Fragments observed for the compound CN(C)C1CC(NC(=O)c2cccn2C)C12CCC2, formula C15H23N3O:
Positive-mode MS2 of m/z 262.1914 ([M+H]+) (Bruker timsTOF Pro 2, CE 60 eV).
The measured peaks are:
mass/charge	I	ion
78.034	0.06	C5H4N+
80.050	0.39	C5H6N+
82.065	0.03	C5H8N+
91.055	0.02	C7H7+
94.066	0.05	C6H8N+
108.045	1.00	C6H6NO+
